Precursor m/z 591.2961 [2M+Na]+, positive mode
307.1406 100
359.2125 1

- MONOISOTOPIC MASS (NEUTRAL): 284.1525
- Neutral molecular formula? C17H20N2O2
- Formula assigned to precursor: C34H40N4NaO4+
- Which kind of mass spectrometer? Bruker timsTOF Pro 2
- Collision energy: 20/40/60 eV combined
- CCS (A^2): 245.8
